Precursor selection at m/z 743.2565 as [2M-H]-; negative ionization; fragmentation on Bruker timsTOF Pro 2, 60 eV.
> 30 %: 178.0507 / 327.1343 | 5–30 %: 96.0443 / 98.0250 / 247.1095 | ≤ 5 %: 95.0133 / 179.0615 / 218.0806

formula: C19H20N2O6
smiles: C(=O)(NCc1ccc(C(=O)O)o1)C1CC(=O)N(Cc2ccc(OC)cc2)C1
